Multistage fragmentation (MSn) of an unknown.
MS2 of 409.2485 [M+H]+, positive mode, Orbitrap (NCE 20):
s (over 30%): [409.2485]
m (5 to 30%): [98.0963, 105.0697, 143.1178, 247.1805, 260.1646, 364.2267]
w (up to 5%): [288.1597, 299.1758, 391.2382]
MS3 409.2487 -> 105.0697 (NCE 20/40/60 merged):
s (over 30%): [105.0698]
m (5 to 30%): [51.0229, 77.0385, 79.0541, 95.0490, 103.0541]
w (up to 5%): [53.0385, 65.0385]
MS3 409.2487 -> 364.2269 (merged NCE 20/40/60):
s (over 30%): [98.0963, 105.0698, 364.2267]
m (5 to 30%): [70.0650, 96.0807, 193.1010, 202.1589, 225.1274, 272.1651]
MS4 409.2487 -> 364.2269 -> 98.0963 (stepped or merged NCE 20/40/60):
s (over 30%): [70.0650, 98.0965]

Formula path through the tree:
C25H33N2O3+ -(C17H24N2O3)-> C8H9+
C25H33N2O3+ -(CH3NO)-> C24H30NO2+ -(C18H18O2)-> C6H12N+
{"formula": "C25H32N2O3", "name": "1-[3-(4-METHOXYPHENYL)PROPANOYL]-3-METHYL-N-[(2-METHYLPHENYL)METHYL]PIPERIDINE-3-CARBOXAMIDE", "smiles": "COc1ccc(CCC(=O)N2CCCC(C)(C(=O)NCc3ccccc3C)C2)cc1"}
